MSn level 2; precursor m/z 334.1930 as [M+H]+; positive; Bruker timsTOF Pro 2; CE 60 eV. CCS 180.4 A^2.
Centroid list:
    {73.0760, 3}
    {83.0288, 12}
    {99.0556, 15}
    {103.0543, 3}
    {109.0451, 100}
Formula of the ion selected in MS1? C18H25FN3O2+
Annotate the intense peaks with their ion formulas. 109.0451 C7H6F+; 99.0556 C4H7N2O+
Loss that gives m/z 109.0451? C11H19N3O2
Molecular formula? C18H24FN3O2
Hydrogen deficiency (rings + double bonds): 8
Which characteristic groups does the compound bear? lactam, urea, benzene ring, piperazine, aryl fluoride
Known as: N-{[1-(4-fluorophenyl)cyclohexyl]methyl}-3-oxopiperazine-1-carboxamide
Compound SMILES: O=C1CN(C(=O)NCC2(c3ccc(F)cc3)CCCCC2)CCN1
